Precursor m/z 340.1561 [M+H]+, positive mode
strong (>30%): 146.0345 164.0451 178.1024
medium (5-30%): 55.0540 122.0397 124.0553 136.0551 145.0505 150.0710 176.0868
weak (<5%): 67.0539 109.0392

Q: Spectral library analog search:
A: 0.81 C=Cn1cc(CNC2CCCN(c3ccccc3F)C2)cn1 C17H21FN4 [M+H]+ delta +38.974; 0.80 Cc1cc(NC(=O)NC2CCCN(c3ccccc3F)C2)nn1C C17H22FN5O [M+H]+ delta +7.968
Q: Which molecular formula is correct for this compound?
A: C18H18FN5O
Q: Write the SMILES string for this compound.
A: C1CC(NC(=O)c2cnn3cccnc23)CN(c2ccccc2F)C1
Q: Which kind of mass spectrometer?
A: Orbitrap ID-X
Q: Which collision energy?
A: 60% (normalized)
